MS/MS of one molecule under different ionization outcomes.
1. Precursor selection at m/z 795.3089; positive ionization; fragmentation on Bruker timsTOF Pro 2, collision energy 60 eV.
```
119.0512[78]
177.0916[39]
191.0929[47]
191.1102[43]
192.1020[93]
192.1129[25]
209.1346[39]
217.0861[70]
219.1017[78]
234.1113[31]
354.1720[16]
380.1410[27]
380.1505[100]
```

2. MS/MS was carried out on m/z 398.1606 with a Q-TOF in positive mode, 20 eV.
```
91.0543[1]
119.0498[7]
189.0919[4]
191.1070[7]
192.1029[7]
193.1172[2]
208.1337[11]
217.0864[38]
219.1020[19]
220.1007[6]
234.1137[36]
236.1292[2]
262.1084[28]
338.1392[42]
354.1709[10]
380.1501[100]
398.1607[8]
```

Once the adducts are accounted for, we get 397.1508 from 795.3089 as [2M+H]+, 397.1533 from 398.1606 as [M+H]+.
Formula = C22H23NO6
Fragments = from the [2M+H]+ precursor, 191.1102 C12H15O2+, 119.0512 C8H7O+
Smiles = COc1cc2c(cc1OC)C(CC(=O)O)N(C(=O)C1Cc3ccccc3O1)CC2
